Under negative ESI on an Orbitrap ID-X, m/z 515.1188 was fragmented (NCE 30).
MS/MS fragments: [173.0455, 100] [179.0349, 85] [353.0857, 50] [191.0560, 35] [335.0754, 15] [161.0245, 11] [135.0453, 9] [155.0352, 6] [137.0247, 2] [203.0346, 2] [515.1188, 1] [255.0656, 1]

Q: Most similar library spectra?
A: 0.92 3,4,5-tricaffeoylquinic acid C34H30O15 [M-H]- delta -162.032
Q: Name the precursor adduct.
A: [M-H]-
Q: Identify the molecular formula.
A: C25H24O12
Q: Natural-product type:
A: Shikimates and Phenylpropanoids > Phenylpropanoids (C6-C3) > Cinnamic acids and derivatives
Q: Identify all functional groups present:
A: carboxylic acid; ester; phenol; alcohol; benzene ring
Q: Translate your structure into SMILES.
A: O=C(C=Cc1ccc(O)c(O)c1)OC1CC(O)(C(=O)O)CC(O)C1OC(=O)C=Cc1ccc(O)c(O)c1
Q: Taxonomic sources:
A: Ipomoea batatas, Cynara cardunculus, Coffea canephora, Coffea arabica and others
